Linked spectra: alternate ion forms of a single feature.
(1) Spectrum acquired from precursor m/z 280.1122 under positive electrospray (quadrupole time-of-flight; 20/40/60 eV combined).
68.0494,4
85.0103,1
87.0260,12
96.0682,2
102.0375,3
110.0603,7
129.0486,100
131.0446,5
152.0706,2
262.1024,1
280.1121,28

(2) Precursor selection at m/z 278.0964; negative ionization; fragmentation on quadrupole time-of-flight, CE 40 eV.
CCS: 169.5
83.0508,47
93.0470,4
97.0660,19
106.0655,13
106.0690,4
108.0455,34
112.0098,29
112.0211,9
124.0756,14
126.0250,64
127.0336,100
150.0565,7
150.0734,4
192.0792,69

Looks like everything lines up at 279.1049 from 280.1122 as [M+H]+, 279.1037 from 278.0964 as [M-H]- neutral.
- Empirical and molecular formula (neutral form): C13H17N3O2S
- Can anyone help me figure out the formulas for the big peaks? from the [M+H]+ precursor, 129.0486 C5H9N2S+, 110.0603 C6H8NO+, 68.0494 C4H6N+
- What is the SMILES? Cc1nc(NC(=O)CCc2c(C)noc2C)sc1C
- Name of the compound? 3-(3,5-dimethyl-1,2-oxazol-4-yl)-N-(4,5-dimethyl-1,3-thiazol-2-yl)propanamide
